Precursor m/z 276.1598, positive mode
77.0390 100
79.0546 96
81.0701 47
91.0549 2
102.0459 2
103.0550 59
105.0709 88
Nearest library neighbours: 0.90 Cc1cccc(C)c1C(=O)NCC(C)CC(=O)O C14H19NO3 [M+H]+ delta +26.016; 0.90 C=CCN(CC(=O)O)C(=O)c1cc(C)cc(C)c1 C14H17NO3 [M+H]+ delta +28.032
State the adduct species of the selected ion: [M+H]+
Candidate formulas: C9H21N7OS (-1.1 ppm), C16H21NO3 (+1.4 ppm), C10H22N5O2P (+5.1 ppm), C14H18FN5 (-7.6 ppm); 9 CHNOPSFCl formulas within 10 ppm
What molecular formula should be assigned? C16H21NO3
Which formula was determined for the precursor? C16H22NO3+
Main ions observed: 105.0709 C8H9+; 79.0546 C6H7+; 77.0390 C6H5+
Fingerprint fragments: 77.0390 = phenyl
SMILES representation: O=C(O)C1CCC(C(=O)NCCc2ccccc2)CC1
Which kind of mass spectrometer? Bruker timsTOF Pro 2
Which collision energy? 60 eV
Collision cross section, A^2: 168.1
